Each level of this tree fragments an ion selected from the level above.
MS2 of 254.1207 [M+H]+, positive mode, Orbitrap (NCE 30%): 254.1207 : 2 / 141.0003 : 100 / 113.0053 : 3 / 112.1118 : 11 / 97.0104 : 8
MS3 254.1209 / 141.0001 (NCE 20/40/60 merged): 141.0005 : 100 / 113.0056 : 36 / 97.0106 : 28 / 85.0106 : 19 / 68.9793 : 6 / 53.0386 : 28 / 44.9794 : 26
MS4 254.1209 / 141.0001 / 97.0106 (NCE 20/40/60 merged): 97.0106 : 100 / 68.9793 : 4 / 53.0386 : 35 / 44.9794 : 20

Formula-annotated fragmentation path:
C13H20NO2S+, minus C7H15N gives C6H5O2S+, minus CO2 gives C5H5S+
What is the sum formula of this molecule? C13H19NO2S. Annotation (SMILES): CC1CCCC(C)N1Cc1ccc(C(=O)O)s1.
